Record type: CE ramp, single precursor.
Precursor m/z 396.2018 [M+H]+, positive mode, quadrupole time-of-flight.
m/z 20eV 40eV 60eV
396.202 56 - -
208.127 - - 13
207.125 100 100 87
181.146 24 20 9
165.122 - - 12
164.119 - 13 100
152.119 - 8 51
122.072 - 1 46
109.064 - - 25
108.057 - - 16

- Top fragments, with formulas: 207.125 C10H15N4O+
- Give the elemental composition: C19H24F3N5O
- Annotated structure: CC(NC(=O)NCCc1nnc2n1CCCCC2)c1ccc(C(F)(F)F)cc1
